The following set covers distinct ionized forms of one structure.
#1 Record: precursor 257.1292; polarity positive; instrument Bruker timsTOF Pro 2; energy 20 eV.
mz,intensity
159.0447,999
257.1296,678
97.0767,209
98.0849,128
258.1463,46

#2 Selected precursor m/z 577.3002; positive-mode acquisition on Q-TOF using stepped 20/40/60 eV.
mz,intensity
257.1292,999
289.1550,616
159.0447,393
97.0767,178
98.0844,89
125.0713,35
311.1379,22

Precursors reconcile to 288.1481 from 257.1292 as [M+H-CH3OH]+, 288.1465 from 577.3002 as [2M+H]+.
- So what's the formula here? C16H20N2O3
- Annotate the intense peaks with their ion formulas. from the [2M+H]+ precursor, 289.1550 C16H21N2O3+, 257.1292 C15H17N2O2+, 159.0447 C10H7O2+, 98.0844 C5H10N2+, 97.0767 C5H9N2+
- Structure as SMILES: COCc1c(C(=O)N2CCNCC2C)oc2ccccc12
- What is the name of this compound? (2S)-1-[3-(methoxymethyl)-1-benzofuran-2-carbonyl]-2-methylpiperazine
